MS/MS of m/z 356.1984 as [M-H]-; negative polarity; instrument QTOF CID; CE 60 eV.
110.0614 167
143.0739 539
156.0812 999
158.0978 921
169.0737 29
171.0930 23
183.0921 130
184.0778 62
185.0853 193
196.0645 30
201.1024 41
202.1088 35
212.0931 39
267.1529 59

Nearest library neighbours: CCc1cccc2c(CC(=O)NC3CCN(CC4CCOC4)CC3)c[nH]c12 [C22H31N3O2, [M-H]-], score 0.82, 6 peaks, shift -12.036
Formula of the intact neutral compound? C20H27N3O3
How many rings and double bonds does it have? 9
Structure, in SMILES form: c12[nH]cc(CC(=O)NC(CC(N)=O)C3CCOCC3)c1cccc2CC
Record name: 3-[2-(7-ethyl-1H-indol-3-yl)acetamido]-3-(oxan-4-yl)propanamide
